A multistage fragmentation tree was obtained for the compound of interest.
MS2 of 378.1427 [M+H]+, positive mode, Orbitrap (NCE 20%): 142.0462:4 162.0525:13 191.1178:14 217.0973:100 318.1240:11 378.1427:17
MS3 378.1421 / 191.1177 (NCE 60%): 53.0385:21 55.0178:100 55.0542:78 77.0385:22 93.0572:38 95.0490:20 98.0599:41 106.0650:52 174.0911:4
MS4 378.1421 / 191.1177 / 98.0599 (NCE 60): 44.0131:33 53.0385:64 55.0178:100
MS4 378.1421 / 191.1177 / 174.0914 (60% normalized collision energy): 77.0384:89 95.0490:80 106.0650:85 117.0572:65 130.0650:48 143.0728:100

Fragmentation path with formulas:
C19H19F3N3O2+, minus C8H4F3NO gives C11H15N2O+, minus C6H7N gives C5H8NO+
C19H19F3N3O2+, minus C8H4F3NO gives C11H15N2O+, minus H3N gives C11H12NO+
Molecular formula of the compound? C19H18F3N3O2. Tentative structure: O=C(NCC1CC(=O)N(c2ccccc2)C1)Nc1ccccc1C(F)(F)F.
